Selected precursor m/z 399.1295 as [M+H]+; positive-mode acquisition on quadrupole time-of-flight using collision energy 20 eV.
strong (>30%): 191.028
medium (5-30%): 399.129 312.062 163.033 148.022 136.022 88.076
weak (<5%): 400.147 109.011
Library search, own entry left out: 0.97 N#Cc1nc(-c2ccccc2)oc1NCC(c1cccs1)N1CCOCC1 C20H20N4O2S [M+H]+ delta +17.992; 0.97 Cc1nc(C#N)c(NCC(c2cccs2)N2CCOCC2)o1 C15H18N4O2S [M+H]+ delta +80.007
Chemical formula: C20H19FN4O2S
PRECURSOR_FORMULA: C20H20FN4O2S+
Annotated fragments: 312.062 C16H11FN3OS+; 88.076 C4H10NO+
Mass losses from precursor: C4H9NO (morpholine) to 312.062
Structure, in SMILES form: N#Cc1nc(-c2ccc(F)cc2)oc1NCC(c1cccs1)N1CCOCC1
What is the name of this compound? 2-(4-fluorophenyl)-5-{[2-(morpholin-4-yl)-2-(thiophen-2-yl)ethyl]amino}-1,3-oxazole-4-carbonitrile
